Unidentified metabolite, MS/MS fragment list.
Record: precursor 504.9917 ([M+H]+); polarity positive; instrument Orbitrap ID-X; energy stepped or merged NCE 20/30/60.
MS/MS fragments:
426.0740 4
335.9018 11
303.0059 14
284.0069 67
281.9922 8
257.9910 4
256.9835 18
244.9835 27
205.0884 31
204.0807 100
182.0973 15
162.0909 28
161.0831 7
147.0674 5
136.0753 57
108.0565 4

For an [M+H]+ ion, the uncharged species has mass 504.9917 - 1.0073 = 503.9844 Da.
Elemental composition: C22H19Br2FN2O, -0.8 ppm, RDBE 13.
Fragment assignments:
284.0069 C15H11BrN+, loss of C7H9BrFNO
256.9835 C13H8BrN+, loss of C9H12BrFNO
244.9835 C12H8BrN+, loss of C10H12BrFNO
162.0909 C10H12NO+, loss of C12H8Br2FN
136.0753 C8H10NO+, loss of C14H10Br2FN
What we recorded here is P7C3-A20, with formula C22H19Br2FN2O and SMILES COc1cccc(NCC(F)Cn2c3ccc(Br)cc3c3cc(Br)ccc32)c1.
